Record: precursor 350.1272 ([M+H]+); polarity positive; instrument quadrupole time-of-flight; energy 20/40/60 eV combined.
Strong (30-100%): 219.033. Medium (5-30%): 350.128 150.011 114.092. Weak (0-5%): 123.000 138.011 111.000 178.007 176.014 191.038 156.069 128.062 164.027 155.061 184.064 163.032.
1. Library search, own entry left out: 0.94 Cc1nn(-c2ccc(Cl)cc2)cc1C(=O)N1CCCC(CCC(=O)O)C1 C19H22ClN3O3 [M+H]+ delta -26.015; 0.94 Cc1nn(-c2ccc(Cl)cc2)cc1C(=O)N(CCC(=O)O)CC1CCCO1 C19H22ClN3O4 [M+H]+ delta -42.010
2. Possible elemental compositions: C13H21FN3O5P (-1.0 ppm), C17H20ClN3O3 (+1.7 ppm), C10H22F2N3O6P (-4.3 ppm), C13H18F3N5OS (+4.3 ppm); 83 CHNOPSFCl formulas within 10 ppm
3. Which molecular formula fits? C17H20ClN3O3
4. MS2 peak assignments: 219.033 C11H8ClN2O+, 114.092 C6H12NO+
5. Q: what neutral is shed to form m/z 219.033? C6H13NO2
6. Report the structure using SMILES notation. Cc1nn(-c2ccc(Cl)cc2)cc1C(=O)N1CC(CO)CC1CO
